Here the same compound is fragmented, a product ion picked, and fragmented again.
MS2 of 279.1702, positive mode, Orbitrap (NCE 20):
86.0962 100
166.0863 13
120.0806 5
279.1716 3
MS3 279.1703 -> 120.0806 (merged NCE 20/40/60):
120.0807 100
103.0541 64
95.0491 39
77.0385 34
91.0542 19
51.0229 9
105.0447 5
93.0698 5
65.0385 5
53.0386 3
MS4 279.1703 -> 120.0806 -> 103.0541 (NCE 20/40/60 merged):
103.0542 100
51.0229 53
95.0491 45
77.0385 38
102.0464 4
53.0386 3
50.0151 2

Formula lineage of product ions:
C15H23N2O3+ -(C7H13NO3)-> C8H10N+ -(H3N)-> C8H7+
ADDUCT: [M+H]+
FORMULA: C15H22N2O3
SMILES: NC(CC(C)C)C(=O)NC(Cc1ccccc1)C(=O)O
NAME: H-leu-phe-oh
